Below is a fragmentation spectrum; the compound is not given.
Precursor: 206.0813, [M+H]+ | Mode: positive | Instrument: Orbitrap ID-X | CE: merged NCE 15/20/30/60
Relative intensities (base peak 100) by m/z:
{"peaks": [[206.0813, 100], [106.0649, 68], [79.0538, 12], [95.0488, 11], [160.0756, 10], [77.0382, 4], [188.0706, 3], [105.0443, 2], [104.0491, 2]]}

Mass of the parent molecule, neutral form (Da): 205.0739
Any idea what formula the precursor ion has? C11H12NO3+
Main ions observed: 160.0756 C10H10NO+; 106.0649 C7H8N+; 79.0538 C6H7+; 77.0382 C6H5+
Suggest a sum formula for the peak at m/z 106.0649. C7H8N+
Which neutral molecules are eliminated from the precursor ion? CH2O2 (formic acid (or H2O + CO)) to 160.0756
Any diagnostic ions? 77.0382 = phenyl
What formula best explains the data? C11H11NO3
RDBE: 7
What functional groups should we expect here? carboxylic acid, lactam, benzene ring
In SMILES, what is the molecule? O=C(O)C1CC(=O)N(c2ccccc2)C1
